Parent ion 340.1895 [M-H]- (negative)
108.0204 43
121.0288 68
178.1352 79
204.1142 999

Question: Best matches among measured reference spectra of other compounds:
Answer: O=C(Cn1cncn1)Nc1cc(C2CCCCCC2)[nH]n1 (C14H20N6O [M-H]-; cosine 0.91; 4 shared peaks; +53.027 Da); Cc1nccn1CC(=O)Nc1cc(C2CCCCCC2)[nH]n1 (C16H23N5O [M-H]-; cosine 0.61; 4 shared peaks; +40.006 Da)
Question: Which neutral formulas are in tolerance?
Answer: C15H32ClNO5 (-0.4 ppm), C17H23N7O (+1.1 ppm), C13H28FN3O6 (+1.6 ppm), C16H33ClFNOS (+3.6 ppm), C22H25F2N (+3.7 ppm); 31 CHNOPSFCl formulas within 10 ppm
Question: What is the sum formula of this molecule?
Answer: C17H23N7O
Question: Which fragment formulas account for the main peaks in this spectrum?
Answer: 204.1142 C11H14N3O-, 178.1352 C10H16N3-, 108.0204 C4H2N3O-
Question: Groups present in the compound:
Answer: nitrile, urea, pyrazole
Question: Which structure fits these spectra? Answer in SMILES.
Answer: N#CCCn1ccc(NC(=O)Nc2cc(CC3CCCCC3)n[nH]2)n1
Question: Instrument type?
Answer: Bruker timsTOF Pro 2
Question: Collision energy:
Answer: 40 eV
Question: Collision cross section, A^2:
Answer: 199.4
